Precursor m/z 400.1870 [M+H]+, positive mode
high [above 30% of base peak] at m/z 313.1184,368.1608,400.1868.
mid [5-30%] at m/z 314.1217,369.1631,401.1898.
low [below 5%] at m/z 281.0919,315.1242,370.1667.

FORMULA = C21H25N3O5
FRAGMENTS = 368.1608 C20H22N3O4+; 313.1184 C17H17N2O4+
SMILES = COCCn1cc(C(=O)Nc2cccc(C(=O)N3CCOCC3)c2C)ccc1=O
INSTRUMENT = Bruker timsTOF Pro 2
COLLISION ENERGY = 20 eV
CCS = 191.9
